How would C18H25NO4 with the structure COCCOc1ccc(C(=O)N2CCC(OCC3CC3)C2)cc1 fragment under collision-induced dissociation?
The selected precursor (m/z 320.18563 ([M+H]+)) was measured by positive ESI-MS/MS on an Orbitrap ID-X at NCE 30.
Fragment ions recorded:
- high (> 30 %): 266.13855, 179.07033
- mid (5–30 %): 121.02847, 55.05423
- low (≤ 5 %): 114.05499, 59.04915
